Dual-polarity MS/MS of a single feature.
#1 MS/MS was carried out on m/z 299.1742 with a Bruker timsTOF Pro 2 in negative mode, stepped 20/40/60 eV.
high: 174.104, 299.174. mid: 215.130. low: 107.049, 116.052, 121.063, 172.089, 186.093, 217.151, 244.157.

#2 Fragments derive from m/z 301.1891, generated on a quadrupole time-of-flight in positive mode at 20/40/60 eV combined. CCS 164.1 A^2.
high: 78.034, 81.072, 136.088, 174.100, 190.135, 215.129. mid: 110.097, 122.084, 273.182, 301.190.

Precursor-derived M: 300.1815 from 299.1742 as [M-H]-, 300.1818 from 301.1891 as [M+H]+.
Candidate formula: C14H20N8. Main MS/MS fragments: from the [M-H]- precursor, 215.130 C12H15N4-, 174.104 C10H12N3-, 172.089 C10H10N3-, 121.063 C6H7N3-, 107.049 C5H5N3-. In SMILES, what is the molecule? Cn1nnnc1N1CC(c2nc(C3CC3)n[nH]2)C(C2CC2)C1.
